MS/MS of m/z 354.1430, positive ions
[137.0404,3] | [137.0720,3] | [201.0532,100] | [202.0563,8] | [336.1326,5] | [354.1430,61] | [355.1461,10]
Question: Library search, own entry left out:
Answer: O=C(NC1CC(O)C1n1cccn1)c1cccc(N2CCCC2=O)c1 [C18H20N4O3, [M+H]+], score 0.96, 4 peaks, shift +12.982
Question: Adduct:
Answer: [M+H]+
Question: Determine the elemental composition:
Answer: C17H18F3N3O2
Question: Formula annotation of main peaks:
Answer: 336.1326 C17H17F3N3O+, 201.0532 C10H8F3O+
Question: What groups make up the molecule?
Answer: amide, alcohol, benzene ring, pyrazole, trifluoromethyl
Question: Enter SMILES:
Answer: O=C(NC1CC(O)C1n1cccn1)c1ccccc1CCC(F)(F)F
Question: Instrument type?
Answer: Bruker timsTOF Pro 2
Question: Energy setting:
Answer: 20 eV
Question: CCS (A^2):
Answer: 173.6
